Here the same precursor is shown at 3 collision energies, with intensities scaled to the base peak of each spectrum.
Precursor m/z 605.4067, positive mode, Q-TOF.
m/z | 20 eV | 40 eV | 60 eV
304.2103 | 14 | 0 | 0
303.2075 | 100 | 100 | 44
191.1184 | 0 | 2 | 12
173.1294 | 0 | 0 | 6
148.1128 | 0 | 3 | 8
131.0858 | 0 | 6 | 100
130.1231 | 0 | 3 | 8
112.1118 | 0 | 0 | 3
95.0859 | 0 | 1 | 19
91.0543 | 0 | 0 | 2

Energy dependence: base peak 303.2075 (C18H27N2O2+) at low CE -> 131.0858 (C10H11+) at high CE.
{"adduct": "[2M+H]+", "fragments": "303.2075 C18H27N2O2+; 191.1184 C11H15N2O+; 131.0858 C10H11+; 95.0859 C7H11+", "formula": "C18H26N2O2", "smiles": "O=C(NC1CCC(CO)CC1)NC1CCc2ccccc2C1", "name": "3-[(1r,4r)-4-(hydroxymethyl)cyclohexyl]-1-(1,2,3,4-tetrahydronaphthalen-2-yl)urea"}
